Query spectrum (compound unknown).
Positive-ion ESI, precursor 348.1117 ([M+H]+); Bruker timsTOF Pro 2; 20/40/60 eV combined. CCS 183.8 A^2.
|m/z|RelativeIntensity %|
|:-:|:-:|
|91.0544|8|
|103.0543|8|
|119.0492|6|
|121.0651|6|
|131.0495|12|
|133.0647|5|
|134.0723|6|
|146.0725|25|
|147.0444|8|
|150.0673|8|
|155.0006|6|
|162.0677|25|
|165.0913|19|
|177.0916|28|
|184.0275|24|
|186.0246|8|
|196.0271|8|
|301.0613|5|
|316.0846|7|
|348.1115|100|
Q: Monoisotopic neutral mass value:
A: 347.1037
Q: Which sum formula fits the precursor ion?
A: C17H19ClN3O3+
Q: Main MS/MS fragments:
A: 184.0275 C7H7ClN3O+, 177.0916 C11H13O2+, 165.0913 C10H13O2+, 131.0495 C9H7O+, 103.0543 C8H7+
Q: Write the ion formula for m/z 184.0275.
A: C7H7ClN3O+
Q: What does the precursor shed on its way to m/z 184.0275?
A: C10H12O2
Q: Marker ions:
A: 121.0651 = methoxybenzyl; 91.0544 = benzyl/tropylium
Q: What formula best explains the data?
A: C17H18ClN3O3
Q: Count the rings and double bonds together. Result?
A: 10
Q: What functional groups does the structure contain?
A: amide, methoxy, benzene ring, pyridine, aryl chloride
Q: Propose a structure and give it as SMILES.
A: COc1cc2c(cc1OC)CN(c1ncc(C(N)=O)cc1Cl)CC2
